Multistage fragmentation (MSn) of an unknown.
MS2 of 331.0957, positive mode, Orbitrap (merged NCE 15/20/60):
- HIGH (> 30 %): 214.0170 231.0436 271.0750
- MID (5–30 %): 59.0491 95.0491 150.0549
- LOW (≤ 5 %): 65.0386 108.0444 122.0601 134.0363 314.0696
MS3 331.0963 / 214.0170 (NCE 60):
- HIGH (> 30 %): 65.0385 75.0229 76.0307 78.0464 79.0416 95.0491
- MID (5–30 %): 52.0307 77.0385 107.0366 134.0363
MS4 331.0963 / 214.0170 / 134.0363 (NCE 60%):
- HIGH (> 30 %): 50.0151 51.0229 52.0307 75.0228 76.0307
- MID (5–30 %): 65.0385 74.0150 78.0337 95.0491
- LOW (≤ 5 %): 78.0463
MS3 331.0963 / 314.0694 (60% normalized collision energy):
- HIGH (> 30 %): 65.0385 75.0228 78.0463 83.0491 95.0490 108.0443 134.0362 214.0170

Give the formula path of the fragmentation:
C13H19N2O6S+, minus C5H11NO2 gives C8H8NO4S+, minus H2NO2S gives C8H6O2+
C13H19N2O6S+, minus H3N gives C13H16NO6S+
1. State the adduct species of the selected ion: [M+H]+
2. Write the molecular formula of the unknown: C13H18N2O6S
3. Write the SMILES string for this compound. COc1ccc(S(=O)(=O)NC(C)(C)CC(=O)O)cc1C(N)=O
